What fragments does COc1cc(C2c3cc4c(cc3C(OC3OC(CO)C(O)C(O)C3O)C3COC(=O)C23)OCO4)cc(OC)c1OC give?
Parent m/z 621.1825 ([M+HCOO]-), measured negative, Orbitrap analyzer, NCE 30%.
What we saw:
44.998 → 20
59.013 → 78
71.013 → 87
73.029 → 26
85.029 → 26
89.024 → 42
99.008 → 32
101.024 → 100
113.024 → 57
161.045 → 28
383.112 → 24
395.112 → 32
